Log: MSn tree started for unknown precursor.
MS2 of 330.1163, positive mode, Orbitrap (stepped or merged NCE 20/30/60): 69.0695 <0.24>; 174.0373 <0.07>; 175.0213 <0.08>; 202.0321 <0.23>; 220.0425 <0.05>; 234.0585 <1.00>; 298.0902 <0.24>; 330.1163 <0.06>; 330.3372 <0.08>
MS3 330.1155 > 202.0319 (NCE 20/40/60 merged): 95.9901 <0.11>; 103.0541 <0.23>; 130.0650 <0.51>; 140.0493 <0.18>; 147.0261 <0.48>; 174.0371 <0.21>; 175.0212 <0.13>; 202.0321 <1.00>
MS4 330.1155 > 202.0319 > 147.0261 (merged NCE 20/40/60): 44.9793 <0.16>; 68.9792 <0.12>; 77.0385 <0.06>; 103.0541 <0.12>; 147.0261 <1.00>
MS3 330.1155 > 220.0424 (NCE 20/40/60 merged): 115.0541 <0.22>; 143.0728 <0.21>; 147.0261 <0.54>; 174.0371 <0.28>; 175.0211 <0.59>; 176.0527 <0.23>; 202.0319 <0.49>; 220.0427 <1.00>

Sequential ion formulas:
C18H20NO3S+ -(C7H12O2)-> C11H8NOS+ -(C2HNO)-> C9H7S+
C18H20NO3S+ -(C7H10O)-> C11H10NO2S+
Precursor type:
[M+H]+
Which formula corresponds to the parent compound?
C18H19NO3S
Output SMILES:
COC(=O)c1cc(-c2ccccc2)sc1NC(=O)C1CCCC1
